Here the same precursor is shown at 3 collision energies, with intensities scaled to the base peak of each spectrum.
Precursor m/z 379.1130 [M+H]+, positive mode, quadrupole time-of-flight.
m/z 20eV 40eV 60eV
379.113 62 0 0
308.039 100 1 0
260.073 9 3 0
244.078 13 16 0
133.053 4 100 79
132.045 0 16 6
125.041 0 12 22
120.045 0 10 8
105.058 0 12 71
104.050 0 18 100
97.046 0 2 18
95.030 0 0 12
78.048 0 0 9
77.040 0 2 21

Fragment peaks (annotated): 308.039 C14H11FNO4S+, 244.078 C14H11FNO2+, 125.041 C7H6FO+, 97.046 C6H6F+, 95.030 C6H4F+
Identify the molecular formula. C18H19FN2O4S
Structure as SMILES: O=C(COc1ccccc1F)Nc1ccc(S(=O)(=O)N2CCCC2)cc1
